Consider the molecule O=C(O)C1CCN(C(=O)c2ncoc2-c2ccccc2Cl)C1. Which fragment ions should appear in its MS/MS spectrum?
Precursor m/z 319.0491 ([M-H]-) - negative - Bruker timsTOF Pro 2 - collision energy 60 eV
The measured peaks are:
No.	M/Z	I
1	114.0340	14
2	114.0552	8
3	150.0113	100
4	150.9975	4
5	178.0057	6
